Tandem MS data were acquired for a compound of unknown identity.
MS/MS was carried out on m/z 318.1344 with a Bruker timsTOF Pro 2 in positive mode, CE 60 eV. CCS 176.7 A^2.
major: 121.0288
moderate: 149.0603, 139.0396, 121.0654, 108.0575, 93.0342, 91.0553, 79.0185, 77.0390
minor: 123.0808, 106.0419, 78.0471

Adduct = [M+H]+
Neutral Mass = 317.1263
Precursor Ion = C17H20NO5+
Fragments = 149.0603 C9H9O2+; 121.0654 C8H9O+; 121.0288 C7H5O2+
Diagnostic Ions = 77.0390 = phenyl
Formula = C17H19NO5
Rdbe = 9
Groups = carboxylic acid, amide, methoxy, benzene ring, furan
Smiles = COc1ccc(C(=O)N(C)Cc2cc(C(=O)O)c(C)o2)c(C)c1
Name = 5-{[1-(4-methoxy-2-methylphenyl)-N-methylformamido]methyl}-2-methylfuran-3-carboxylic acid
